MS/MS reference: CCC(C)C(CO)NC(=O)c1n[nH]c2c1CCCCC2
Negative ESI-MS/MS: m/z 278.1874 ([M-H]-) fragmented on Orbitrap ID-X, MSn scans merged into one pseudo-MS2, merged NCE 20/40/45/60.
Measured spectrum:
+++ (> 30 %) at m/z 135.0920 [C8H11N2-] / 278.1861 [C15H24N3O2-].
++ (5–30 %) at m/z 41.9980 [CNO-] / 260.1756 [C15H22N3O-].
+ (≤ 5 %) at m/z 52.0188 / 94.0533 [C5H6N2-] / 120.0688 [C7H8N2-] / 133.0765 [C8H9N2-] / 142.0864 [C7H12NO2-].
